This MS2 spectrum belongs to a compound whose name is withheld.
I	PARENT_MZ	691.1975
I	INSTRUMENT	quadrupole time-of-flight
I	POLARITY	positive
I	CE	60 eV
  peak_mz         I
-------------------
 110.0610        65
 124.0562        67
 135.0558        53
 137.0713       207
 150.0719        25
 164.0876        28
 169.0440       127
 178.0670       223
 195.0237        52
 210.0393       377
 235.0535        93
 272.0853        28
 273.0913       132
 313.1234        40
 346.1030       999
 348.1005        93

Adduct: [2M+H]+
Formula: C17H16FN3O2S
Name: 1-cyclopropyl-2-{[1-(2-fluorophenyl)-2-oxopyrrolidin-3-yl]sulfanyl}-1,4-dihydropyrimidin-4-one
Smiles: O=C1C(Sc2nc(=O)ccn2C2CC2)CCN1c1ccccc1F
